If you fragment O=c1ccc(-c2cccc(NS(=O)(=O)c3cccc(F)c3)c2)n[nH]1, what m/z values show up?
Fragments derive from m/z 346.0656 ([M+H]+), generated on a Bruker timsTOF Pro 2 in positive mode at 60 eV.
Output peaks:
BIG PEAKS [> 30 %]:
130.0662 131.0614 160.0644 186.0667
MID-SIZE PEAKS [5–30 %]:
78.0464 79.0423 103.0556 104.0502 104.0633 105.0581 131.0505 134.0473 159.0562 172.0518
SMALL PEAKS [≤ 5 %]:
115.0439 132.0464 147.0575
Ion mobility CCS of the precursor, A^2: 179.8
